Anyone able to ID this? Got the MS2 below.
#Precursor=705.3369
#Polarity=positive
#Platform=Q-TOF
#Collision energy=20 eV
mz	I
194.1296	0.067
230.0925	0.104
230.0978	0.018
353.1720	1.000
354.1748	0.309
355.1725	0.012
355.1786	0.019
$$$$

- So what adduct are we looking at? [2M+H]+
- Deduce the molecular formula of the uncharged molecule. C18H20N6O2
- Structure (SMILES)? CN1C(=O)CCC(C(=O)Nc2nc3ccccc3[nH]2)C1c1ccnn1C
- Molecule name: (2S,3S)-N-(1H-1,3-benzodiazol-2-yl)-1-methyl-2-(1-methyl-1H-pyrazol-5-yl)-6-oxopiperidine-3-carboxamide
